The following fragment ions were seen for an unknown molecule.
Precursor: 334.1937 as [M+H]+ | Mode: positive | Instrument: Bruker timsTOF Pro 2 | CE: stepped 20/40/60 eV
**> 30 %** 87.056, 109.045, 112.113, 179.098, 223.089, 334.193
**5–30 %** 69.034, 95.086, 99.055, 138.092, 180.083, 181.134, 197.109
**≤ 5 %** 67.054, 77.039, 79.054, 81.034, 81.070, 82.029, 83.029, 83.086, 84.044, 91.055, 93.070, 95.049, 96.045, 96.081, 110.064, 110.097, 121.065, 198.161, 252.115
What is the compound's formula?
C18H24FN3O2
Predicted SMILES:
CC1(C)C2CN(C(=O)NCCNC(=O)Cc3cccc(F)c3)CC21
